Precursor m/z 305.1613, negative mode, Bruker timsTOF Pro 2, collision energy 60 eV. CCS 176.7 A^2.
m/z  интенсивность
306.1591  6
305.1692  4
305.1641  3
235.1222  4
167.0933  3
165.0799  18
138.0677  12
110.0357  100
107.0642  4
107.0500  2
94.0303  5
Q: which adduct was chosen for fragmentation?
[M-H]-
What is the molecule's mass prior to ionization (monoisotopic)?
306.1692
The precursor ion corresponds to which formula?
C15H21N4O3-
What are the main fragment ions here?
235.1222 C11H15N4O2-; 167.0933 C7H11N4O-; 165.0799 C7H9N4O-; 138.0677 C6H8N3O-; 110.0357 C4H4N3O-; 94.0303 C5H4NO-
m/z 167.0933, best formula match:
C7H11N4O-
Suggest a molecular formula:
C15H22N4O3
Q: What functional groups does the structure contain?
amide, piperidine
Inferred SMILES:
C1(C)(C(=O)N2CCCC(c3nc(=O)[nH][nH]3)C2)CC2CCC1O2
Compound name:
5-(1-{2-methyl-7-oxabicyclo[2.2.1]heptane-2-carbonyl}piperidin-3-yl)-2,3-dihydro-1H-1,2,4-triazol-3-one
